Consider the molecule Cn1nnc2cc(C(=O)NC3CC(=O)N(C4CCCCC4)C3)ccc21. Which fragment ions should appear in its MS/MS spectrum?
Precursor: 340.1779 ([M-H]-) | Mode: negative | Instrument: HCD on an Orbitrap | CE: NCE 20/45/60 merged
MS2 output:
41.9981 | 30 <CNO->; 90.0344 | 4 <C6H4N->; 115.0298 | 2 <C7H3N2->; 117.0452 | 3 <C7H5N2->; 147.0555 | 2 <C8H7N2O->; 175.0619 | 12 <C8H7N4O->; 340.1772 | 100 <C18H22N5O2->
